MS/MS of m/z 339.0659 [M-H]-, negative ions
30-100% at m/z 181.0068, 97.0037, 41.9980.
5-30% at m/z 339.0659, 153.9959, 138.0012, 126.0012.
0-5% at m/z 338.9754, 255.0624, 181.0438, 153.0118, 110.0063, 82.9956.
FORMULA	C15H12N6O2S
DIAGNOSTIC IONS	41.9980 = cyanate
SMILES	Cn1nnc2ccc(-c3noc(CNC(=O)c4cccs4)n3)cc21
INSTRUMENT	Orbitrap ID-X
COLLISION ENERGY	NCE 20
